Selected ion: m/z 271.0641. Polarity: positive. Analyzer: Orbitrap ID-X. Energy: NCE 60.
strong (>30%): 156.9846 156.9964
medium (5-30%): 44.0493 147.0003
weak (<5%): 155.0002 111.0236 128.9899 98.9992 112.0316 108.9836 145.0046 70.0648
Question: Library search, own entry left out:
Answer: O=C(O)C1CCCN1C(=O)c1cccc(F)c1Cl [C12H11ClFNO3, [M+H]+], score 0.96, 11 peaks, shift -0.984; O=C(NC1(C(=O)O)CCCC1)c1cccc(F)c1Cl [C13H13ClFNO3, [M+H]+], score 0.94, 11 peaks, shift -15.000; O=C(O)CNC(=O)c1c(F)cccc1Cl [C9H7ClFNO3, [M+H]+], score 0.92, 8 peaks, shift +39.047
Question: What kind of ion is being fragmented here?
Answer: [M+H]+
Question: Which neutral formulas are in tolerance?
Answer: C11H12FN2O3P (-0.5 ppm), C12H12ClFN2O2 (-1.1 ppm), C7H13Cl2FN6 (+2.0 ppm), C13H10N4OS (-2.6 ppm); 15 CHNOPSFCl formulas within 5 ppm
Question: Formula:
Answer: C12H12ClFN2O2
Question: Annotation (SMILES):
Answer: O=C1CN(C(=O)c2cccc(F)c2Cl)CCCN1
